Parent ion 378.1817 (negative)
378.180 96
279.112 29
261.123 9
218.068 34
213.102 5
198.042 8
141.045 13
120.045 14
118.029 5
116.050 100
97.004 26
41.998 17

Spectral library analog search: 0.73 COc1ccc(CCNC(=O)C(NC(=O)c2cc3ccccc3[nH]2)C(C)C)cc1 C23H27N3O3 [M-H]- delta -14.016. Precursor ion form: [M-H]-. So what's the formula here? C22H25N3O3. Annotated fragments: 218.068 C11H10N2O3-; 141.045 C9H5N2-; 120.045 C7H6NO-; 116.050 C8H6N-; 41.998 CNO-. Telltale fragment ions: 41.998 = cyanate. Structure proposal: COc1ccc(CNC(=O)C(NC(=O)c2cc3ccccc3[nH]2)C(C)C)cc1. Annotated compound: EiM08-08769. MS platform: Orbitrap ID-X. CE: merged NCE 20/45/60.
